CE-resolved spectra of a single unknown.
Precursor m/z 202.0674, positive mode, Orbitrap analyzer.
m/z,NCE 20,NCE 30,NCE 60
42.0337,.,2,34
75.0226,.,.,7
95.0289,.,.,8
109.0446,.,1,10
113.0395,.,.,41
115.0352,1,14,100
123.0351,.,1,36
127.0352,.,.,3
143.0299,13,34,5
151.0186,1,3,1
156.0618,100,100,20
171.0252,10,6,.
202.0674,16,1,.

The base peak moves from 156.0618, C8H8F2N+, at the lowest energy to 115.0352, C6H5F2+, at the highest.
Question: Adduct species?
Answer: [M+H]+
Question: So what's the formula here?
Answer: C9H9F2NO2
Question: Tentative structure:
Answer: CNC(C(=O)O)c1cc(F)ccc1F
Question: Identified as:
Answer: 2-(2,5-difluorophenyl)-2-(methylamino)acetic acid
